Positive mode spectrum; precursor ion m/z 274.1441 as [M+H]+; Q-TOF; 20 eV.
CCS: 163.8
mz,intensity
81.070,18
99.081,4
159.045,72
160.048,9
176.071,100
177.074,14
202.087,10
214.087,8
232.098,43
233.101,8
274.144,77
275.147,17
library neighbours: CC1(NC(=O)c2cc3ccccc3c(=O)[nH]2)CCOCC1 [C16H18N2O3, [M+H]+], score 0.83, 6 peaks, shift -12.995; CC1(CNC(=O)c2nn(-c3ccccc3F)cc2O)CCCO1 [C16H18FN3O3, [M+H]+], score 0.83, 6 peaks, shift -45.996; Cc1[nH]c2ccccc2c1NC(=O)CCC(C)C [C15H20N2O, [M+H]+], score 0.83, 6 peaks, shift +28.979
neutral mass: 273.1365
formula: C16H19NO3
rdbe: 8
smiles: Cc1c(C(=O)NC2CCOC(C)C2)oc2ccccc12
name: 3-methyl-N-(2-methyloxan-4-yl)-1-benzofuran-2-carboxamide
